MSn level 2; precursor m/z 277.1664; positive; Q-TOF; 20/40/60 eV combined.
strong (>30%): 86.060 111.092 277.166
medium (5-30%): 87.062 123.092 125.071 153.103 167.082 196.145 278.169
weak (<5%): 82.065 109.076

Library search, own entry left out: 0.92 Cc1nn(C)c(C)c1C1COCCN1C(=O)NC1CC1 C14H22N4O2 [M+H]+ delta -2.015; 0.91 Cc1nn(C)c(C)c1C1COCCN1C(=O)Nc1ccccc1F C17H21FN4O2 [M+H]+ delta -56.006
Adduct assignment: [M+H]+
Monoisotopic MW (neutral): 276.1586
Which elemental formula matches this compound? C14H20N4O2
Main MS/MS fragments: 167.082 C8H11N2O2+; 111.092 C6H11N2+; 86.060 C4H8NO+
Proposed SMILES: C#CCNC(=O)N1CCOCC1c1c(C)nn(C)c1C
